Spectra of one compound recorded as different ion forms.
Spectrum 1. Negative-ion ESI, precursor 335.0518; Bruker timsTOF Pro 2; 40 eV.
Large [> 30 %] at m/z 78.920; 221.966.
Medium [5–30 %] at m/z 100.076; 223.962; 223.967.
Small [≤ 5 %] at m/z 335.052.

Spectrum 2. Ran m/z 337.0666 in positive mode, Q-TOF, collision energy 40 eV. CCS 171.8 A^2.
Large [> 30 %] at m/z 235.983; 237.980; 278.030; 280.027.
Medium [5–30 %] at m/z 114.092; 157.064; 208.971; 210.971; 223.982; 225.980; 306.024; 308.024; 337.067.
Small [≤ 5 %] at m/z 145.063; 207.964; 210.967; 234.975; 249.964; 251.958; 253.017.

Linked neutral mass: 336.0591 from 335.0518 as [M-H]-; 336.0593 from 337.0666 as [M+H]+
formula	C14H17BrN4O
fragments	from the [M+H]+ precursor, 278.030 C12H13BrN3+; 235.983 C9H7BrN3+; 223.982 C8H7BrN3+; 208.971 C8H6BrN2+; 114.092 C6H12NO+
smiles	CNC(=O)C(C)(C)CNc1ccnc2cc(Br)cnc12
name	3-[(7-bromo-1,5-naphthyridin-4-yl)amino]-N,2,2-trimethylpropanamide
